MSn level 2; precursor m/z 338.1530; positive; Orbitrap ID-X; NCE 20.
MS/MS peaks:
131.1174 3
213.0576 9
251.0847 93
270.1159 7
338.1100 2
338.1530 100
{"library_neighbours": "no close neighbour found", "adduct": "[M+H]+", "candidate_formulas": "C16H23N3O3S (-0.9 ppm), C11H24ClN7OS (+1.7 ppm), C8H22ClF2N7O3 (+4.9 ppm); 24 CHNOPSFCl formulas within 5 ppm", "formula": "C16H23N3O3S", "fragments": "270.1159 C13H20NO3S+, 213.0576 C10H13O3S+", "smiles": "CCOc1ccc(S(=O)(=O)NCCCn2ccnc2)c(C)c1C", "name": "4-ethoxy-N-[3-(1H-imidazol-1-yl)propyl]-2,3-dimethylbenzene-1-sulfonamide"}
